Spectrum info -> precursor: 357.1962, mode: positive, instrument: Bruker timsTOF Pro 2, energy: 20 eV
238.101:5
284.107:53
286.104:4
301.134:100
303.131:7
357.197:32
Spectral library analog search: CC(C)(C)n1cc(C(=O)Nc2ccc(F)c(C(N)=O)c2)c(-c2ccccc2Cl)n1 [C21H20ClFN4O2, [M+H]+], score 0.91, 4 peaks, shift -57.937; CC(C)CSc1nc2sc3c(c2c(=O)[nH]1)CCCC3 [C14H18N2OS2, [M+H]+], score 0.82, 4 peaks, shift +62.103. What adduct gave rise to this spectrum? [M+H]+. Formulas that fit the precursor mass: C18H29ClF4 (-1.3 ppm), C16H28N4O3S (+2.0 ppm), C17H21FN8 (+4.5 ppm), C9H22F6N8 (+4.9 ppm), C13H24N8O4 (-8.8 ppm); 48 CHNOPSFCl formulas within 10 ppm. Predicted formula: C16H28N4O3S. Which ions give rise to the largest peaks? 301.134 C12H21N4O3S+; 284.107 C12H18N3O3S+; 238.101 C11H16N3OS+. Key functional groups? amide; sulfonamide; piperidine; pyrazole. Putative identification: N-tert-butyl-3,5-dimethyl-1-[2-oxo-2-(piperidin-1-yl)ethyl]-1H-pyrazole-4-sulfonamide. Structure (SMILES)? Cc1nn(CC(=O)N2CCCCC2)c(C)c1S(=O)(=O)NC(C)(C)C.
